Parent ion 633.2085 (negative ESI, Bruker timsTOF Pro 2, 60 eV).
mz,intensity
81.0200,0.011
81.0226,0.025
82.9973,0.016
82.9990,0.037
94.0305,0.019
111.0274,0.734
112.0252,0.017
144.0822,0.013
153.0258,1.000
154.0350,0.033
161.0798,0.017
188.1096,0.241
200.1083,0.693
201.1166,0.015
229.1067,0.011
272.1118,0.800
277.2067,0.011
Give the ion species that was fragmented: [2M-H]-
Monoisotopic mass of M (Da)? 317.1086
Top-ranked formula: C17H19NO3S
Formula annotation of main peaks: 272.1118 C16H18NOS-, 153.0258 C7H7NOS-, 111.0274 C6H7S-
Functional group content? carboxylic acid, amide, benzene ring, thiophene
Annotated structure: Cc1ccc(C(NC(=O)CCc2cccs2)C(=O)O)cc1C
Name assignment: 2-(3,4-dimethylphenyl)-2-[3-(thiophen-2-yl)propanamido]acetic acid
